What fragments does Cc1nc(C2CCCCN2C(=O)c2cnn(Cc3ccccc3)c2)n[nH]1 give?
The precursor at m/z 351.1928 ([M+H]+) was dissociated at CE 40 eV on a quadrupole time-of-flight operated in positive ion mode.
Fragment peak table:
mz 91.055 intensity 100 C7H7+
mz 150.103 intensity 3 C8H12N3+
mz 165.115 intensity 4 C8H13N4+
mz 185.072 intensity 63 C11H9N2O+
mz 193.109 intensity 5 C9H13N4O+
